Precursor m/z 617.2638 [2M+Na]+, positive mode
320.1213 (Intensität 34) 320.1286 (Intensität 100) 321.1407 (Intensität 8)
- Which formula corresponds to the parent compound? C18H19NO3
- Precursor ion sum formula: C36H38N2NaO6+
- Which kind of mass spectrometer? Bruker timsTOF Pro 2
- Collision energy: 40 eV
- Collision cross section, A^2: 260.5
